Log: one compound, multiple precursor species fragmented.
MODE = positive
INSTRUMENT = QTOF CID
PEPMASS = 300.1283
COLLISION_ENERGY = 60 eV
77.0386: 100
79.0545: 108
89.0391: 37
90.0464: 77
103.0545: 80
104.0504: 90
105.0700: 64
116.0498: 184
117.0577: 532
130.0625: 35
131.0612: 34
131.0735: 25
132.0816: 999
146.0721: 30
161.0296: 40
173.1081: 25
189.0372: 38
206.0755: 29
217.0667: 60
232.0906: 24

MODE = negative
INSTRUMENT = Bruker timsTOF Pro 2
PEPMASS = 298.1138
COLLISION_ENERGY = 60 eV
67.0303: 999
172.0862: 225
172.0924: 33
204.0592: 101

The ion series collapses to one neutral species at 299.1210 from 300.1283 as [M+H]+, 299.1211 from 298.1138 as [M-H]-.
Question: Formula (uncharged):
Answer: C15H17N5S
Question: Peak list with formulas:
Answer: from the [M+H]+ precursor, 105.0700 C8H9+; 103.0545 C8H7+; 90.0464 C7H6+; 79.0545 C6H7+; 77.0386 C6H5+
Question: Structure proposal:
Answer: CCc1ccc(-c2nnc(SCCn3ccnc3)[nH]2)cc1
